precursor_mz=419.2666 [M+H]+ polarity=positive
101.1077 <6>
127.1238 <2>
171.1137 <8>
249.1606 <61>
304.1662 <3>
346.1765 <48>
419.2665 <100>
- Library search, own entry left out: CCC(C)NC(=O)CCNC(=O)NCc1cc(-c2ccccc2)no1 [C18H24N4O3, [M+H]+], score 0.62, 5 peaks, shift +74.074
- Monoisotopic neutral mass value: 418.2580
- Formula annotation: C22H34N4O4
- For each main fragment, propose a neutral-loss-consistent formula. 346.1765 C18H24N3O4+; 249.1606 C14H21N2O2+; 171.1137 C8H15N2O2+
- Best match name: N-(butan-2-yl)-3-({4-[2-(2-methoxyphenyl)acetyl]-1,4-diazepane-1-carbonyl}amino)propanamide
- Connectivity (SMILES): CCC(C)NC(=O)CCNC(=O)N1CCCN(C(=O)Cc2ccccc2OC)CC1
- MS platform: Bruker timsTOF Pro 2
- Which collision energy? 20 eV
- Collision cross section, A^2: 195.4
